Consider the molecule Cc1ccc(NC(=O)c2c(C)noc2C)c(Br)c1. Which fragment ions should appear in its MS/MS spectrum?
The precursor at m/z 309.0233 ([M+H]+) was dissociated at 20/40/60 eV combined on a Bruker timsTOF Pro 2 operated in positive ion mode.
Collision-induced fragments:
309.0237/100(C13H14BrN2O2+) 124.0397/53(C6H6NO2+) 82.0291/43(C4H4NO+) 230.1059/20(C13H14N2O2+) 107.0731/4(C7H9N+) 183.9761/3(C7H7BrN+) 106.0654/3(C7H8N+) 98.0604/3(C5H8NO+)
Collision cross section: 159.5
